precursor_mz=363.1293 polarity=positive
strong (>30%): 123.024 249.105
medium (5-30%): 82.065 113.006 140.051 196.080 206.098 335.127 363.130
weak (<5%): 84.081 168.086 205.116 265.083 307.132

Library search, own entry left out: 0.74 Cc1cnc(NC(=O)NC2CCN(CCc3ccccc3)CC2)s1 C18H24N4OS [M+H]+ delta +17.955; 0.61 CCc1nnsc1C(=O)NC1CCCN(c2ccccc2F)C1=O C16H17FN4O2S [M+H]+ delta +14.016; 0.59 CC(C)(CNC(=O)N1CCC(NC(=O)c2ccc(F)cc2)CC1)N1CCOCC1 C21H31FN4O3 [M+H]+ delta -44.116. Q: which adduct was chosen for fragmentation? [M+H]+. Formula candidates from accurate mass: C14H20F2N4O3S (-1.1 ppm), C18H25Cl2FO2 (+1.3 ppm), C17H19FN4O2S (+2.1 ppm), C21H24Cl2O (+4.4 ppm), C19H20ClFN2O2 (+6.3 ppm); 108 CHNOPSFCl formulas within 10 ppm. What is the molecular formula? C17H19FN4O2S. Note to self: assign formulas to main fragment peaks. 206.098 C12H13FNO+, 140.051 C7H7FNO+, 123.024 C7H4FO+, 82.065 C5H8N+. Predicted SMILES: CCc1nnsc1C(=O)N1CCC(NC(=O)c2ccc(F)cc2)CC1. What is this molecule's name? N-[1-(4-ethyl-1,2,3-thiadiazole-5-carbonyl)piperidin-4-yl]-4-fluorobenzamide. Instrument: Bruker timsTOF Pro 2. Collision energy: 20 eV. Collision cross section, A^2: 185.5.
